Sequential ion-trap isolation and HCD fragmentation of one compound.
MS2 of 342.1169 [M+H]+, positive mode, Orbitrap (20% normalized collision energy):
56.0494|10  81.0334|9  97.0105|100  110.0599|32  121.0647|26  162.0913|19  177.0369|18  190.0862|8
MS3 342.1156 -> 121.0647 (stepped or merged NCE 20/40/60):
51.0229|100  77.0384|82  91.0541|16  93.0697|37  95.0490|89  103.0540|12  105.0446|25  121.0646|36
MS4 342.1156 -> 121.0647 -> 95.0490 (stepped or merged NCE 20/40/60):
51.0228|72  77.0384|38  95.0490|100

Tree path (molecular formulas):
C19H20NO3S+ -(C11H11NO2S)-> C8H9O+ -(C2H2)-> C6H7O+
{"formula": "C19H19NO3S", "smiles": "CC(Oc1ccccc1)C(=O)N(Cc1ccoc1)Cc1cccs1"}
